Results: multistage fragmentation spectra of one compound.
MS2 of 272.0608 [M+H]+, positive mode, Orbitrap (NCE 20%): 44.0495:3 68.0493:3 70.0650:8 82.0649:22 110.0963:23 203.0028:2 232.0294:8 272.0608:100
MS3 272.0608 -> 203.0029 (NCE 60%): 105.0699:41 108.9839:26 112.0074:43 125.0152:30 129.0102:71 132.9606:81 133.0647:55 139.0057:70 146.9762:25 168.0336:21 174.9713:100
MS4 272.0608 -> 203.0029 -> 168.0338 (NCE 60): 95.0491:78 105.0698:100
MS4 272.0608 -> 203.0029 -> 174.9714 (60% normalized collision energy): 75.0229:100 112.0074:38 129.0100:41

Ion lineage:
C13H16Cl2NO+ -(C4H7N)-> C9H9Cl2O+ -(Cl)-> C9H9ClO+
C13H16Cl2NO+ -(C4H7N)-> C9H9Cl2O+ -(C2H4)-> C7H5Cl2O+
What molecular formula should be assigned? C13H15Cl2NO. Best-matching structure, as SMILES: C#CCN(C)CCCOc1ccc(Cl)cc1Cl. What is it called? Clorgiline.
